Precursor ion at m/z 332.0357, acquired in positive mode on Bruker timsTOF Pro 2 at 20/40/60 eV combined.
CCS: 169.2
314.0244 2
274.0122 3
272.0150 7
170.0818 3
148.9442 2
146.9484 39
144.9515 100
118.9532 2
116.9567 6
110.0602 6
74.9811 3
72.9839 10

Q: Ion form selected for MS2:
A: [M+H]+
Q: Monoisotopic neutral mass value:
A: 331.0281
Q: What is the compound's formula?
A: C13H14ClNO5S
Q: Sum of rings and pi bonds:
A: 7
Q: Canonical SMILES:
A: COC(=O)C(NC(=O)c1ccc(Cl)s1)C1CC(C(=O)O)C1
Q: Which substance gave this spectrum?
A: 3-{1-[(5-chlorothiophen-2-yl)formamido]-2-methoxy-2-oxoethyl}cyclobutane-1-carboxylic acid
